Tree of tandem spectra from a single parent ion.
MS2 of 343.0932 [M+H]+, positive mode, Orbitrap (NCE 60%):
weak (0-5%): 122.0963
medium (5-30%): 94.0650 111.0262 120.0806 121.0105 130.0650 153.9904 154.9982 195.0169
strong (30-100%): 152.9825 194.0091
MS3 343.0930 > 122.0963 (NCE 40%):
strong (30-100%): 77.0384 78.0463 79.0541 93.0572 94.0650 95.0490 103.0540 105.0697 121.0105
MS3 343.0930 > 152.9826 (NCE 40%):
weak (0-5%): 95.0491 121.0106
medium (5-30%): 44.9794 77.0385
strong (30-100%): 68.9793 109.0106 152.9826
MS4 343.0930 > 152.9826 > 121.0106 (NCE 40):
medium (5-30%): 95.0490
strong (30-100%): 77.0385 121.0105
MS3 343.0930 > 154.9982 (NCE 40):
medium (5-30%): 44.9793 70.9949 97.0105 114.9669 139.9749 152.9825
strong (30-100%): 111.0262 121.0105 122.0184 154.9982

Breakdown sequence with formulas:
C18H19N2OS2+ -(C10H7NOS2)-> C8H12N+
FORMULA	C18H18N2OS2
SMILES	CCc1ccccc1NC(=O)Cc1sc(C)nc1-c1cccs1
